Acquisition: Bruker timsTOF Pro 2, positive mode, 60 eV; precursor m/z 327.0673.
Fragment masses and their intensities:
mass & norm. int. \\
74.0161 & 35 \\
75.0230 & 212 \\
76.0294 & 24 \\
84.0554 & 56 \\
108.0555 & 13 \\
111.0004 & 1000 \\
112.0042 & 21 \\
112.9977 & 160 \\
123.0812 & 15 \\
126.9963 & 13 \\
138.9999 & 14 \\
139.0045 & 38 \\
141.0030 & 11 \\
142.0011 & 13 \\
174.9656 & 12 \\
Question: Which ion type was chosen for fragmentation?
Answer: [M+H]+
Question: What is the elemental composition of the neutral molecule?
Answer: C13H15ClN4O2S
Question: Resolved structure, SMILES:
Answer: Cn1cnnc1C1CCCN1S(=O)(=O)c1ccc(Cl)cc1
